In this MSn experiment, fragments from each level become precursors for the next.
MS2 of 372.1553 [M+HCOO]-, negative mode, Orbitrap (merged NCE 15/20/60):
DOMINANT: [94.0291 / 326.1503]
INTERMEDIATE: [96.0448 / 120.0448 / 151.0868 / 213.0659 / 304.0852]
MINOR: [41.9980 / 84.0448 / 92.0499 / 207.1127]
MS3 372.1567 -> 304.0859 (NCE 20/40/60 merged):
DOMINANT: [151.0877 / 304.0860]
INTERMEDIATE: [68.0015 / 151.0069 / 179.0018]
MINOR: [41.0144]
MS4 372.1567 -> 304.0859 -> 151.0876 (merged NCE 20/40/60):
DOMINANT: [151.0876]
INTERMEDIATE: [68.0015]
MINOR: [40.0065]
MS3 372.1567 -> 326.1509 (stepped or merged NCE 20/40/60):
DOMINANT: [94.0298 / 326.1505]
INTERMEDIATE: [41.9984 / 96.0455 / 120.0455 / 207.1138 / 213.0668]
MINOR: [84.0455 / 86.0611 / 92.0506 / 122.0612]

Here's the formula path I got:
C19H22N3O5- -(CH2O2)-> C18H20N3O3-
1. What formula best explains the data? C18H21N3O3
2. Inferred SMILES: c1ccccc1NC(=O)c1ccc(=O)n(CCN2CCOCC2)c1
3. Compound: 1-[2-(MORPHOLIN-4-YL)ETHYL]-6-OXO-N-PHENYL-1,6-DIHYDROPYRIDINE-3-CARBOXAMIDE
